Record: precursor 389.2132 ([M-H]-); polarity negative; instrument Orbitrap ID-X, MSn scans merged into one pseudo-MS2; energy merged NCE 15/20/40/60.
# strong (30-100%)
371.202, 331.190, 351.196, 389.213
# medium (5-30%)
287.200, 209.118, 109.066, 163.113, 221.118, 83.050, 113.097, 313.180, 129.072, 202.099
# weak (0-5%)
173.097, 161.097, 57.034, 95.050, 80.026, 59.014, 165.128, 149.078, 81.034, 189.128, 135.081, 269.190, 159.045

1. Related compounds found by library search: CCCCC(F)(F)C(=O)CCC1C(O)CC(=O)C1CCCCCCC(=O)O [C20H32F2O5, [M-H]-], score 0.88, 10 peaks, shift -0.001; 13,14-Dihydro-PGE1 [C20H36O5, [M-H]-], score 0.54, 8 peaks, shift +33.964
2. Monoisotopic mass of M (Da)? 390.2218
3. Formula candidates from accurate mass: C19H36ClN2O2P (+0.5 ppm), C18H32ClFN4O2 (+1.8 ppm), C18H31F5O3 (+2.9 ppm), C20H32F2O5 (-3.3 ppm), C13H33Cl2FN8 (+4.0 ppm); 28 CHNOPSFCl formulas within 5 ppm
4. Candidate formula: C20H32F2O5
5. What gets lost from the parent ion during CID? H2O (water) to 371.202
6. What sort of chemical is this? Fatty Acyls / Eicosanoids
7. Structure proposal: CCCCC(F)(F)C1(O)CCC2C(CC(=O)C2CCCCCCC(=O)O)O1
8. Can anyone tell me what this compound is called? Lubiprostone
